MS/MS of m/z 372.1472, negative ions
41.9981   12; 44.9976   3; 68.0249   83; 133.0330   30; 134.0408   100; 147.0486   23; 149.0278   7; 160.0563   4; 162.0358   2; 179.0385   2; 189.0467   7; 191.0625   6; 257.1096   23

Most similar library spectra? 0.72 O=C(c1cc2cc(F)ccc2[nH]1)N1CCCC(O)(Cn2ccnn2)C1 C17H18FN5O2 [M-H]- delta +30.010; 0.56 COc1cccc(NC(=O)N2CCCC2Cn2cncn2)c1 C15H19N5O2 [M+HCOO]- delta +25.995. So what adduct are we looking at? [M+HCOO]-. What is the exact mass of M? 327.1495. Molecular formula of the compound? C17H18FN5O. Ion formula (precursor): C18H19FN5O3-. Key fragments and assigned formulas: 257.1096 C15H14FN2O-; 134.0408 C8H5FN-; 133.0330 C8H4FN-; 68.0249 C2H2N3-; 41.9981 CNO-. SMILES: O=C(c1cc2cc(F)ccc2[nH]1)N1CCCC(Cn2ccnn2)C1. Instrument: Orbitrap ID-X. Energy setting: NCE 60.
